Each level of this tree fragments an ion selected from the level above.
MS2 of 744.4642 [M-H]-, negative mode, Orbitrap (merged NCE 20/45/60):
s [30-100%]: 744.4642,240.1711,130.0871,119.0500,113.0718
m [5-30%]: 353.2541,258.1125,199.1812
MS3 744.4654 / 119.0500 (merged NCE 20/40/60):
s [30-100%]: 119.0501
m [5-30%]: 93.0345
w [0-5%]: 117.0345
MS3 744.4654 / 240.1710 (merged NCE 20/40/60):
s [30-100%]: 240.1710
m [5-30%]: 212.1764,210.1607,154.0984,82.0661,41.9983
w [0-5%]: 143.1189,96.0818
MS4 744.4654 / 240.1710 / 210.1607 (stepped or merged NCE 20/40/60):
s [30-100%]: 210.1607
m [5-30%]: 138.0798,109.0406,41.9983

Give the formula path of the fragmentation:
C38H62N7O8-, minus C30H55N7O7 gives C8H7O-
C38H62N7O8-, minus C26H40N4O6 gives C12H22N3O2-, minus CH2O gives C11H20N3O-
Formula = C38H63N7O8
Class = Amino acids, peptides, and analogues
Smiles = CCC(C)C(NC(=O)C(Cc1ccc(O)cc1)NC(=O)C1CCCN1C(=O)C(NC(=O)C(N)CCCCN)C(C)CC)C(=O)NC(CC(C)C)C(=O)O
Name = Neuromedin N
